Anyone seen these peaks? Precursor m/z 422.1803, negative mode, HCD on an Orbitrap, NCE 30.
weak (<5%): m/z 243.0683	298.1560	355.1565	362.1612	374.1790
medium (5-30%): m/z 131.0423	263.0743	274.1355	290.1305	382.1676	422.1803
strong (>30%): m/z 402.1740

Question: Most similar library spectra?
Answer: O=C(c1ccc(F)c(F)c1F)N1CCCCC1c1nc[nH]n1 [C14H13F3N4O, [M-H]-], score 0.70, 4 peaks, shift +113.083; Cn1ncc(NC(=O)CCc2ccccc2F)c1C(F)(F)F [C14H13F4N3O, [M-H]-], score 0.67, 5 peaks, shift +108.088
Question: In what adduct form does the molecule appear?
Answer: [M-H]-
Question: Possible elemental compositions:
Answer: C12H28F3N7O4S (0.0 ppm), C20H24F3N5O2 (-1.5 ppm), C11H27F2N7O8 (-3.2 ppm), C20H36Cl2NO2P (+3.6 ppm), C17H34ClN5OS2 (-4.1 ppm); 61 CHNOPSFCl formulas within 5 ppm
Question: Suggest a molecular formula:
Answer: C20H24F3N5O2
Question: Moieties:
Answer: amide, tertiary amine, benzene ring, piperidine, pyrazole, aryl fluoride
Question: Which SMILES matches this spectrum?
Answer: C1CCCN(CC(=O)Nc2ccc(F)c(NC(=O)c3cnn(C)c3C(F)F)c2)C1C
